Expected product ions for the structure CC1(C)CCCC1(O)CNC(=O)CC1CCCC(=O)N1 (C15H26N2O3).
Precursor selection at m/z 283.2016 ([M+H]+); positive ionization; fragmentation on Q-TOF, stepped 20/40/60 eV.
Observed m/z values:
strong (>30%):
265.192; 169.098; 140.071; 98.060
medium (5-30%):
168.139; 157.098; 126.128; 109.102
weak (<5%):
283.203; 152.071; 110.060; 70.066
